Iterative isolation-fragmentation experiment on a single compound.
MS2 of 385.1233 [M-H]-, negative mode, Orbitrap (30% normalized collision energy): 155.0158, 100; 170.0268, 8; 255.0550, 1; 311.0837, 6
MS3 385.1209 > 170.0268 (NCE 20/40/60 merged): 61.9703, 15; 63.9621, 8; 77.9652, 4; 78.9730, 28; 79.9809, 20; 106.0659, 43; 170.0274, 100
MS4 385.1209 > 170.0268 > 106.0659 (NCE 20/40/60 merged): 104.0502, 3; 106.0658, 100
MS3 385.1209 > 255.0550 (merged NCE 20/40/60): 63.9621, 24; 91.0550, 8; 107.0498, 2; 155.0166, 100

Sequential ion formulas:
C20H21N2O4S- -(C13H13NO2)-> C7H8NO2S-
{"formula": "C20H22N2O4S", "class": "Carboxylic acids and derivatives / Amino acids, peptides, and analogues", "smiles": "CCOC(=O)C(Cc1c[nH]c2ccccc12)NS(=O)(=O)c1ccc(C)cc1"}
